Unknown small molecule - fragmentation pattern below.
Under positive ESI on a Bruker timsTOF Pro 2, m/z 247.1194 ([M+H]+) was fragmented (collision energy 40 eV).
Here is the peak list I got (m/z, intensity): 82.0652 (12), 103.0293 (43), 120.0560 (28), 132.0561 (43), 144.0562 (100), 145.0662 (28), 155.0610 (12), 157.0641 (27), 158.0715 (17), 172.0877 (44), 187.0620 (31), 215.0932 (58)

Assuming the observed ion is [M+H]+, M is 247.1194 - 1.0073 = 246.1121 Da.
11 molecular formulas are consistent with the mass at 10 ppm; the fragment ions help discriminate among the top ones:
C12H14N4O2 +1.8 ppm, 100%
C9H15FN4O3 -2.8 ppm, 35%
C12H22OS2 +3.7 ppm, 20%
C7H14F4N4O +7.1 ppm, 53%
C11H18O6 +7.3 ppm, 20%
Fragment-based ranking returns C12H14N4O2; error = +1.8 ppm, RDBE = 8.
Peak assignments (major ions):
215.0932 C11H11N4O+, loss of methanol (CH4O)
172.0877 C10H10N3+, loss of C2H5NO2
144.0562 C8H6N3+, loss of C4H9NO2
132.0561 C7H6N3+, loss of C5H9NO2
103.0293 C6H3N2+, loss of C6H12N2O2
These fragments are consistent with methyl 3-[(3-cyanopyridin-2-yl)amino]pyrrolidine-1-carboxylate, C12H14N4O2 (c1ccc(C#N)c(NC2CCN(C(=O)OC)C2)n1).
